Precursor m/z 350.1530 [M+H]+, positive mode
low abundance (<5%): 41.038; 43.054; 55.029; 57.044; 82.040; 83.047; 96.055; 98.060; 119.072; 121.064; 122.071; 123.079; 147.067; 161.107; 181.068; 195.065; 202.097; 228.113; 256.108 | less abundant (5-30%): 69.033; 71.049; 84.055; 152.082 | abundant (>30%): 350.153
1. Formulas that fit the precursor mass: C17H23N3O3S (-0.8 ppm), C14H27ClF3NOS (+0.9 ppm), C20H19F4N (+1.0 ppm), C13H27F3NO2PS (+1.4 ppm), C14H21F2N3O5 (+2.3 ppm); 32 CHNOPSFCl formulas within 5 ppm
2. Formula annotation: C17H23N3O3S
3. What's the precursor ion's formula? C17H24N3O3S+
4. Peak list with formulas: 152.082 C7H10N3O+; 84.055 C3H6N3+; 82.040 C3H4N3+; 71.049 C4H7O+; 69.033 C4H5O+
5. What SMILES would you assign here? CC(C)(C)c1ccc(S(=O)(=O)Nc2cnn(C3CCOC3)c2)cc1
6. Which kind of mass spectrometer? Orbitrap ID-X
7. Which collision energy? stepped or merged NCE 15/20/30/60
